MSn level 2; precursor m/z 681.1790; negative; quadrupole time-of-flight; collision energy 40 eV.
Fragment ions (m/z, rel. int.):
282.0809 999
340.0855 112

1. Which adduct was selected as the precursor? [2M-H]-
2. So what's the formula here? C15H19NO6S
3. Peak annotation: 340.0855 C15H18NO6S-; 282.0809 C13H16NO4S-
4. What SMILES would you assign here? CN(CC1=CCCOC1)S(=O)(=O)c1ccc(OCC(=O)O)cc1
